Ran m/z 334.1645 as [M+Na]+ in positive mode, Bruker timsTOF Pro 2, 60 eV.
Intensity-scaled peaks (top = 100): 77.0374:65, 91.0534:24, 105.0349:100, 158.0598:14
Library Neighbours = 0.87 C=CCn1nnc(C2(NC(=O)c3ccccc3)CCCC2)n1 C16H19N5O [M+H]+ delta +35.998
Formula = C17H21N5O
Diagnostic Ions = 105.0349 = benzoyl, 77.0374 = phenyl
Smiles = O=C(NC1(c2nnn(CC3CC3)n2)CCCC1)c1ccccc1
Name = N-{1-[2-(cyclopropylmethyl)-2H-1,2,3,4-tetrazol-5-yl]cyclopentyl}benzamide
